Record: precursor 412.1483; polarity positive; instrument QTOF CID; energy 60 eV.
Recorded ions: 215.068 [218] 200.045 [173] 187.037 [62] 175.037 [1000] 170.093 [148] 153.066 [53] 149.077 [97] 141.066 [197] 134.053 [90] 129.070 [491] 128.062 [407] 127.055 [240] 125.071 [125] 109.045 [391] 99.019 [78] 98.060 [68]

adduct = [M+H]+
formula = C19H20F3N3O4
smiles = O=C1NC(=O)C2(CCCN(C(=O)C3CC(c4ccc(OC(F)(F)F)cc4)C3)C2)N1
name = 7-{3-[4-(trifluoromethoxy)phenyl]cyclobutanecarbonyl}-1,3,7-triazaspiro[4.5]decane-2,4-dione
